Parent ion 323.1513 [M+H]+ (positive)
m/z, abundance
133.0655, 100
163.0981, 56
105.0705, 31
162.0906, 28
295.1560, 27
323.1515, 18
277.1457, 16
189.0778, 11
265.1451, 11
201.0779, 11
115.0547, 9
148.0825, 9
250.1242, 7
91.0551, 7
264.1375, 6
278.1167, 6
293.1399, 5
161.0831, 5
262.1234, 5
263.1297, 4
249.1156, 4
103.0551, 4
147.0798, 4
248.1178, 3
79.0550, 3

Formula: C18H18N4O2
Neutral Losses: CO (carbon monoxide) to 295.1560
Smiles: Cc1nn(C)c2ncc(NC(=O)C3OCCc4ccccc43)cc12
Instrument: Bruker timsTOF Pro 2
Collision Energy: 40 eV
Ccs: 184.3
